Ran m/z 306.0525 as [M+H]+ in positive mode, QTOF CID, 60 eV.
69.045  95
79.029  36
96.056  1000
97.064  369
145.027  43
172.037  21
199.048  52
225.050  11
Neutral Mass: 305.0446
Candidate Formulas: C13H8FN3O5 (+1.4 ppm), C11H10F3N3O2S (+2.1 ppm), C16H13ClFNS (+3.6 ppm); 62 CHNOPSFCl formulas within 10 ppm
Formula: C11H10F3N3O2S
Fragments: 145.027 C7H4F3+, 79.029 C4H3N2+, 69.045 C3H5N2+
Smiles: Cn1ccc(NS(=O)(=O)c2ccc(C(F)(F)F)cc2)n1
